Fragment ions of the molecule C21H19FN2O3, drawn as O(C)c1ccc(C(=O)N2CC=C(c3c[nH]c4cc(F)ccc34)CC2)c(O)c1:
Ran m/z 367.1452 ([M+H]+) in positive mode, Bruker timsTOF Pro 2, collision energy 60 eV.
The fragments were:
质荷比|相对强度|归属
151.040|1000|C8H7O3+
185.064|157|C12H8FN+
95.050|156|
108.022|67|
123.045|53|
200.088|45|C13H11FN+
188.088|42|C12H11FN+
135.049|34|C8H6FN+
198.073|30|C13H9FN+
173.063|22|
Ion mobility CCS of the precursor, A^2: 192.7
